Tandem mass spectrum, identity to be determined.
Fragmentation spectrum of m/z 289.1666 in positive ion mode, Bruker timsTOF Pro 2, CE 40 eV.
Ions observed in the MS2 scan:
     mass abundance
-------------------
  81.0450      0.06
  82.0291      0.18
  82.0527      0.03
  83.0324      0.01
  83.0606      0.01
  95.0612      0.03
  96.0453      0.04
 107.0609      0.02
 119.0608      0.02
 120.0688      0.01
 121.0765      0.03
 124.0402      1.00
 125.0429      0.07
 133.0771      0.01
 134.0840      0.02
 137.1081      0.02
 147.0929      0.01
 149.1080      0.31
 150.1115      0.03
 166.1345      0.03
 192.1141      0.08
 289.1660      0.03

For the [M+H]+ case the neutral comes to 289.1666 - 1.0073 = 288.1593 Da.
Searched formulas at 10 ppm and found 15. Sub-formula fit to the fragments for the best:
C15H20N4O2 +2.4 ppm, 96%
C13H25N2O3P -3.3 ppm, 94%
C8H17FN10O +7.8 ppm, 96%
C12H24N4O2S -9.3 ppm, 94%
Candidate C15H20N4O2 preferred (+2.4 ppm, RDBE 8); candidates such as C8H17FN10O achieve the same coverage only with more heteroatom kinds.
My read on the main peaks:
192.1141 C10H14N3O+, loss of C5H7NO
166.1345 C9H16N3+, loss of C6H5NO2
149.1080 C9H13N2+, loss of C6H8N2O2
124.0402 C6H6NO2+, loss of C9H15N3
121.0765 C7H9N2+, loss of C8H12N2O2
96.0453 C5H6NO+, loss of C10H15N3O
82.0527 C4H6N2+, loss of C11H15N2O2
82.0291 C4H4NO+, loss of C11H17N3O
81.0450 C4H5N2+, loss of C11H16N2O2
These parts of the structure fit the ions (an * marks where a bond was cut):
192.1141 *C(=O)N1CCC(Cc2ncc[nH]2)CC1
166.1345 *N1CCC(Cc2ncc[nH]2)CC1
149.1080 *CCC(CC*)Cc1ncc[nH]1
124.0402 *C(=O)c1nc(C)oc1C
Output: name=1-(2,5-dimethyl-1,3-oxazole-4-carbonyl)-4-[(1H-imidazol-2-yl)methyl]piperidine; formula=C15H20N4O2; smiles=n1c(C)oc(C)c1C(=O)N1CCC(Cc2ncc[nH]2)CC1
